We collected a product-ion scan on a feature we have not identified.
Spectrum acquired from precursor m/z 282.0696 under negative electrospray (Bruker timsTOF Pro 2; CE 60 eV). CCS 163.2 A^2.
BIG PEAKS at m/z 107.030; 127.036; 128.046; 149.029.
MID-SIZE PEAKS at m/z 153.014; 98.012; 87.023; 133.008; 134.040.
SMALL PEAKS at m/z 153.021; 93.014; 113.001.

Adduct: [M-H]-
Formula: C12H11F2N3O3
Smiles: CN(Cc1noc(O)n1)C(=O)Cc1cc(F)ccc1F
